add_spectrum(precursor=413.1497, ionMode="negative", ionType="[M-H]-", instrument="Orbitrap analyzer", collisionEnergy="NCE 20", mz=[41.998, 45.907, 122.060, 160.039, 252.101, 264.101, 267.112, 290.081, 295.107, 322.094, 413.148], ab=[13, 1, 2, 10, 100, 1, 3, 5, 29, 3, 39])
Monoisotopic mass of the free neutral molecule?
414.1580
Key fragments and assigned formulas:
295.107 C17H15N2O3-, 290.081 C18H12NO3-, 252.101 C16H14NO2-, 160.039 C9H6NO2-, 41.998 CNO-
Molecular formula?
C25H22N2O4
Rings/DBs:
16
Functional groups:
amide, methoxy, benzene ring, furan
Best-matching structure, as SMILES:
COc1cccc(NC(=O)C(Cc2ccccc2)NC(=O)c2cc3ccccc3o2)c1
Chemical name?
EiM08-08779
